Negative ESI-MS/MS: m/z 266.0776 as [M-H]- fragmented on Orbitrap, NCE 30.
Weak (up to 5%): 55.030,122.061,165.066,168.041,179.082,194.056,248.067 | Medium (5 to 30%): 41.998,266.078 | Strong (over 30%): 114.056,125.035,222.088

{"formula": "C11H13N3O5", "fragments": "248.067 C11H10N3O4-, 222.088 C10H12N3O3-, 168.041 C6H6N3O3-, 125.035 C5H5N2O2-, 114.056 C5H8NO2-, 41.998 CNO-", "neutral_losses": "H2O (water) to 248.067, CO2 (carbon dioxide) to 222.088", "smiles": "Cn1c(=O)[nH]cc(C(=O)N2CCCC2C(=O)O)c1=O"}
